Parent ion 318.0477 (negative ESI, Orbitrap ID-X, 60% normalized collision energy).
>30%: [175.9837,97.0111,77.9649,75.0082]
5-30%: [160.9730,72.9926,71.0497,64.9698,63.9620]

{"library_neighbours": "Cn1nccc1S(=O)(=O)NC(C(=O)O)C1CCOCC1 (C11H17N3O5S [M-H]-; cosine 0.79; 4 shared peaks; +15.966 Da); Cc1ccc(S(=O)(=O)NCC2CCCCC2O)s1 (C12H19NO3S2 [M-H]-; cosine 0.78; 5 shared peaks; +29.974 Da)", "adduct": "[M-H]-", "neutral_mass": "319.0548", "candidate_formulas": "C10H11F2N5O3S (-0.3 ppm), C12H17NO5S2 (+0.5 ppm), C15H14ClN3OS (+1.1 ppm), C9H10FN5O7 (-4.5 ppm), C12H12ClF2N3O3 (+4.5 ppm); 35 CHNOPSFCl formulas within 5 ppm", "formula": "C12H17NO5S2", "fragments": "175.9837 C5H6NO2S2-; 97.0111 C5H5S-; 77.9649 NO2S-; 75.0082 C2H3O3-; 71.0497 C4H7O-", "smiles": "Cc1ccsc1S(=O)(=O)N1CCC(OCC(=O)O)CC1"}
